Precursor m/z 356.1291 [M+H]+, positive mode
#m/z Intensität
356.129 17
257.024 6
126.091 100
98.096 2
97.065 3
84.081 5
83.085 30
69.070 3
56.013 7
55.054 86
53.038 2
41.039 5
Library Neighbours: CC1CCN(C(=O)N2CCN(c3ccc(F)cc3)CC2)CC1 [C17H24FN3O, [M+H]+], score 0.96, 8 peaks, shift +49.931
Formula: C17H23Cl2N3O
Fragments: 257.024 C11H11Cl2N2O+, 126.091 C7H12NO+, 84.081 C5H10N+, 83.085 C6H11+, 56.013 C2H2NO+, 55.054 C4H7+, 41.039 C3H5+
Smiles: CC1CCN(C(=O)N2CCN(c3cc(Cl)ccc3Cl)CC2)CC1
Instrument: Orbitrap ID-X, MSn scans merged into one pseudo-MS2
Collision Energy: merged NCE 20/30/40/60
